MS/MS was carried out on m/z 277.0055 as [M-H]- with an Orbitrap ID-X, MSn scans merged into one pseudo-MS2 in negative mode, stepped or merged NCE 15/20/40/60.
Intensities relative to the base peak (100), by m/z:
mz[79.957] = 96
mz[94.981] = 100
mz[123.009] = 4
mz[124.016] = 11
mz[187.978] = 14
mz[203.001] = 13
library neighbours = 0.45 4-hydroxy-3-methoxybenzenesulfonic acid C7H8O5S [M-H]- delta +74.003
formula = C6H14O8S2
fragments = 94.981 CH3O3S-; 79.957 O3S-
diagnostic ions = 79.957 = SO3 radical anion
groups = alcohol
smiles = CS(=O)(=O)OCC(O)C(O)COS(C)(=O)=O
name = Treosulfan
